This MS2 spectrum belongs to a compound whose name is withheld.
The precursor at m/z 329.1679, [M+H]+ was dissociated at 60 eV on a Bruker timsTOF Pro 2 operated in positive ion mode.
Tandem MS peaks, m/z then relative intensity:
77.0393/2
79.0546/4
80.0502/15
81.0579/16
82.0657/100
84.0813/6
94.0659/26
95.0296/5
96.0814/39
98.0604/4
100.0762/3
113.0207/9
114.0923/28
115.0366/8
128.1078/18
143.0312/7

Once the [M+H]+ adduct is accounted for, M = 329.1679 - 1.0073 = 328.1606 Da.
42 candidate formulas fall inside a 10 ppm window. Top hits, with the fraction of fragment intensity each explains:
C11H20N8O4 -0.4 ppm, 98%
C16H22F2N2O3 +2.4 ppm, 100%
C14H19F3N6 -5.2 ppm, 98%
C15H24N2O6 -8.6 ppm, 96%
Peak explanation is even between C16H22F2N2O3 and C11H20N8O4. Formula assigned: C16H22F2N2O3 (+2.4 ppm, RDBE 6).
Can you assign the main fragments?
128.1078 C7H14NO+, loss of C9H9F2NO2
114.0923 C6H12NO+, loss of C10H11F2NO2
96.0814 C6H10N+, loss of C10H13F2NO3
82.0657 C5H8N+, loss of C11H15F2NO3
81.0579 C5H7N+, loss of C11H16F2NO3
For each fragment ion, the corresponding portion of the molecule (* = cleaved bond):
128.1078 *CC1CC(OC)CN1C
114.0923 *C1CC(OC)CN1C
96.0814 *CC1CC(*)CN1C
82.0657 *C1CC(*)N(C)C1
So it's COC1CC(CN(C)C(=O)COc2ccc(F)cc2F)N(C)C1, which fits C16H22F2N2O3.
